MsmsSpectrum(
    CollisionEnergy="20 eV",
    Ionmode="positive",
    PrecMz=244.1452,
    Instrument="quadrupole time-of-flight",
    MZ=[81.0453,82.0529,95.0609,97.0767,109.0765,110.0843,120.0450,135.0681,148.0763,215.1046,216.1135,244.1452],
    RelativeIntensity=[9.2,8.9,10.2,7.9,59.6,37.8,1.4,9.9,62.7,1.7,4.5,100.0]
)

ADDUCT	[M+H]+
FORMULA	C14H17N3O
NAME	4-[(1-ethyl-1H-pyrazol-5-yl)methyl]-3,4-dihydro-2H-1,4-benzoxazine
SMILES	CCn1nccc1CN1CCOc2ccccc21
